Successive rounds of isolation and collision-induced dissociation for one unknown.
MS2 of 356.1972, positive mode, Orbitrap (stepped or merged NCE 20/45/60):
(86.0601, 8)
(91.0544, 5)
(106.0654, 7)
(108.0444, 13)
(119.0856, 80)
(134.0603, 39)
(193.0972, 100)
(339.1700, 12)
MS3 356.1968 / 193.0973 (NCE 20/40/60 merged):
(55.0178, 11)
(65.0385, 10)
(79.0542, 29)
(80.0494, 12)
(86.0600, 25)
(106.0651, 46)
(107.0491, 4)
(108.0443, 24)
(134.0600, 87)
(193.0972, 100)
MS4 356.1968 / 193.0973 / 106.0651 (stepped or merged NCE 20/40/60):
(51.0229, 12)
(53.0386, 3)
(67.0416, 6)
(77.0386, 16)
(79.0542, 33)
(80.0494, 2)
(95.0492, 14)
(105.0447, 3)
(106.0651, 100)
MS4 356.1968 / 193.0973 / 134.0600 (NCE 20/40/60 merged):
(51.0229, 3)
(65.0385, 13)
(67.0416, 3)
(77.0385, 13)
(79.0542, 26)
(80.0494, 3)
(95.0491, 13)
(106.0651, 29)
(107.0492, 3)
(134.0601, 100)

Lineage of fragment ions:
C20H26N3O3+, minus C10H13NO gives C10H13N2O2+, minus C3H5NO2 gives C7H8N+
C20H26N3O3+, minus C10H13NO gives C10H13N2O2+, minus C2H5NO gives C8H8NO+
Adduct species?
[M+NH4]+
What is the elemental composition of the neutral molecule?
C20H22N2O3
What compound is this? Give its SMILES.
CNC(=O)C1CN(C(=O)Cc2cc(C)ccc2C)c2ccccc2O1
